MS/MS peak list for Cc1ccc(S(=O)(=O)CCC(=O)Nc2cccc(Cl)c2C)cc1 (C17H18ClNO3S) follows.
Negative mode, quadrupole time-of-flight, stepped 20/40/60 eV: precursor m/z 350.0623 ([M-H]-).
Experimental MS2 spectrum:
{155.0174, 100} (C7H7O2S-), {350.0632, 22} (C17H17ClNO3S-), {91.0563, 13} (C7H7-), {63.9639, 6} (O2S-), {107.0509, 3}
CCS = 171.8
